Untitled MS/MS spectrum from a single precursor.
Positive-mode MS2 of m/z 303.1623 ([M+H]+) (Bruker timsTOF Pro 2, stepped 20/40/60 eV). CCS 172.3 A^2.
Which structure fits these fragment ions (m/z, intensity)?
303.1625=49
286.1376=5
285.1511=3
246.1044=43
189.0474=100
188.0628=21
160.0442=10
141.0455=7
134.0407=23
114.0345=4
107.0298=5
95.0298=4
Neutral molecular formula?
C16H19FN4O
Assigned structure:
CC1CN(C(=O)c2ccn(-c3ccccc3F)n2)CC(C)N1
